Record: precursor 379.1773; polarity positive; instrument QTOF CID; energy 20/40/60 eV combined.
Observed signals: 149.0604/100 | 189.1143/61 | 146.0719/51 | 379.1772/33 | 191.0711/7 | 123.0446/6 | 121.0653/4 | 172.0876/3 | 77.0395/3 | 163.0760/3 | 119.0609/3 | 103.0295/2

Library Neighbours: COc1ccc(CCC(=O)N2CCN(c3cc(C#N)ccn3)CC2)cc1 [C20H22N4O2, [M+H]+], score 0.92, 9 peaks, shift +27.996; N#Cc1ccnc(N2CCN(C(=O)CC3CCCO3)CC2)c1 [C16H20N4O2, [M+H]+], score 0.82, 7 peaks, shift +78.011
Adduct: [M+H]+
Neutral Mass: 378.1692
Candidate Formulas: C21H22N4O3 (+2.2 ppm), C16H22F4N4O2 (+5.6 ppm), C15H27FN4O4S (-9.7 ppm); 88 CHNOPSFCl formulas within 10 ppm
Formula: C21H22N4O3
Fragments: 191.0711 C11H11O3+; 189.1143 C10H13N4+; 172.0876 C10H10N3+; 149.0604 C9H9O2+; 146.0719 C8H8N3+; 123.0446 C7H7O2+; 121.0653 C8H9O+; 77.0395 C6H5+
Smiles: N#Cc1ccnc(N2CCN(C(=O)CCc3ccc4c(c3)OCCO4)CC2)c1
Name: 2-{4-[3-(2,3-dihydro-1,4-benzodioxin-6-yl)propanoyl]piperazin-1-yl}pyridine-4-carbonitrile
